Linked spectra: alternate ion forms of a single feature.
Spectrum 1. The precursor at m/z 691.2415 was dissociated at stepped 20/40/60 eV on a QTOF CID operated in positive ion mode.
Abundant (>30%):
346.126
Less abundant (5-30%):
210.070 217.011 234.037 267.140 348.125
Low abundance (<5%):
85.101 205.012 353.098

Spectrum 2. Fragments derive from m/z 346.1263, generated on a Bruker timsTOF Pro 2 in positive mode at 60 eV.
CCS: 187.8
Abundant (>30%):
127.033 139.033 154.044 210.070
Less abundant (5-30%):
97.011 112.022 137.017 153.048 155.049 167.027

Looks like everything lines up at 345.1171 from 691.2415 as [2M+H]+, 345.1190 from 346.1263 as [M+H]+ neutral.
{"formula": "C14H23N3O3S2", "fragments": "from the [M+H]+ precursor, 210.070 C9H12N3OS+; 154.044 C6H8N3S+; 139.033 C6H7N2S+; 127.033 C5H7N2S+; 112.022 C5H6NS+", "smiles": "CC(C(=O)N1CCc2nc(NS(C)(=O)=O)sc2C1)C(C)(C)C", "name": "N-[5-(2,3,3-trimethylbutanoyl)-4H,5H,6H,7H-[1,3]thiazolo[5,4-c]pyridin-2-yl]methanesulfonamide"}
